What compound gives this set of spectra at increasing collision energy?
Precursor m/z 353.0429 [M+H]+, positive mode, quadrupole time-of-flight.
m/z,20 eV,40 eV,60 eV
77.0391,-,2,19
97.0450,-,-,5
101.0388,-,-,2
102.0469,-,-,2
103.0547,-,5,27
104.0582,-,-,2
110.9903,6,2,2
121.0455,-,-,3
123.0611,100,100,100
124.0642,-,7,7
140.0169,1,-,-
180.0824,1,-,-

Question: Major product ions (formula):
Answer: 123.0611 C8H8F+; 103.0547 C8H7+; 77.0391 C6H5+
Question: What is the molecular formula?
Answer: C15H13FN2O3S2
Question: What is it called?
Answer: 3-{[(4-fluoro-2-methylphenyl)methanesulfonyl]methyl}-5-(thiophen-3-yl)-1,2,4-oxadiazole
Question: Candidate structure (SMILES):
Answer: Cc1cc(F)ccc1CS(=O)(=O)Cc1noc(-c2ccsc2)n1
